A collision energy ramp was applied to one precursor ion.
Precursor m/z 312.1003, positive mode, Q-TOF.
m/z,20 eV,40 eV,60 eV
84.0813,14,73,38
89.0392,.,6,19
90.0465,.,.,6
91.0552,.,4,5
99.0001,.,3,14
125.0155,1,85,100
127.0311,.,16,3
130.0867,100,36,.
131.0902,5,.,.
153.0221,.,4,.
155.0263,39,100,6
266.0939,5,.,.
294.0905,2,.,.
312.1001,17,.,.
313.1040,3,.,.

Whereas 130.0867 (C6H12NO2+) is the most intense fragment under gentle conditions, 125.0155 (C7H6Cl+) prevails under harsh ones.
{"adduct": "[M+H]+", "fragments": "155.0263 C8H8ClO+; 130.0867 C6H12NO2+; 127.0311 C7H8Cl+; 125.0155 C7H6Cl+; 99.0001 C5H4Cl+; 89.0392 C7H5+; 84.0813 C5H10N+", "formula": "C15H18ClNO4", "smiles": "COc1ccc(Cl)cc1CC(=O)N1CCCCC1C(=O)O"}
